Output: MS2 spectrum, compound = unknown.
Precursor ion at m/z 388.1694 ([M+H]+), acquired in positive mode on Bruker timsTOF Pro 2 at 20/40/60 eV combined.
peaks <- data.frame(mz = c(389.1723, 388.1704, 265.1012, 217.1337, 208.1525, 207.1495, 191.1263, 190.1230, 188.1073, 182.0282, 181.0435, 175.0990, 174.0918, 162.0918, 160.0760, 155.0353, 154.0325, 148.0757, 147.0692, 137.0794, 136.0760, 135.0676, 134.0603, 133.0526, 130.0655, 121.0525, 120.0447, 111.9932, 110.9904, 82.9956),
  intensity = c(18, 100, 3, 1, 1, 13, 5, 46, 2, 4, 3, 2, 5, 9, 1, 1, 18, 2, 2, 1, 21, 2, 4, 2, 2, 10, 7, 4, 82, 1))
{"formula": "C20H25N3O3S", "smiles": "COc1ccccc1N1CCC(NC(=O)C(C)NC(=O)c2cccs2)CC1"}
